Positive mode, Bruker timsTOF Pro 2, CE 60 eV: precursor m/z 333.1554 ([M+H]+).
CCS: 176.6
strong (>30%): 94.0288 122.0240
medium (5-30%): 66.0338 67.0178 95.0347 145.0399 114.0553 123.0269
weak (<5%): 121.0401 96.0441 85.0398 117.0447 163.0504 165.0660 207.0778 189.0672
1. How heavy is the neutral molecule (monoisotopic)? 332.1485
2. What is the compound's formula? C16H20N4O4
3. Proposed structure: C(C)(C)Oc1cc(C(=O)N2CCOC(c3nnc(C)o3)C2)ccn1
4. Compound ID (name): 2-(5-methyl-1,3,4-oxadiazol-2-yl)-4-[2-(propan-2-yloxy)pyridine-4-carbonyl]morpholine
